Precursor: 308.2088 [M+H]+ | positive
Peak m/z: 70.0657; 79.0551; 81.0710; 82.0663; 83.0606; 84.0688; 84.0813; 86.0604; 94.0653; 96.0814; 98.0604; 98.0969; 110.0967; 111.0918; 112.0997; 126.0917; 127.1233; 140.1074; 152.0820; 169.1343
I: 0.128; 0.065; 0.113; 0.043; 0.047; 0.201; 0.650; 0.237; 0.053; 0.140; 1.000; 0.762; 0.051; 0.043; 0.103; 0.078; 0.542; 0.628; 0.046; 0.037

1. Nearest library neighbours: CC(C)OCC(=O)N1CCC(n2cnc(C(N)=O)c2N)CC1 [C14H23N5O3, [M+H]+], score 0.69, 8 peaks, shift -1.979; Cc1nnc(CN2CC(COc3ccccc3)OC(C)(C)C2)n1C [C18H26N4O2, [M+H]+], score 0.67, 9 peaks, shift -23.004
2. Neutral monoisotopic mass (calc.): 307.2008
3. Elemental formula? C15H25N5O2
4. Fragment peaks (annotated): 140.1074 C8H14NO+; 127.1233 C7H15N2+; 98.0969 C6H12N+; 98.0604 C5H8NO+; 96.0814 C6H10N+; 86.0604 C4H8NO+; 84.0813 C5H10N+; 84.0688 C4H8N2+
5. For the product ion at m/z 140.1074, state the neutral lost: C7H12N4O
6. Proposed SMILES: CC(=O)N1CCN(Cc2nnc(N3CCCC3)o2)CC1(C)C
7. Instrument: Bruker timsTOF Pro 2
8. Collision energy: 60 eV
9. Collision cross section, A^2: 179.0
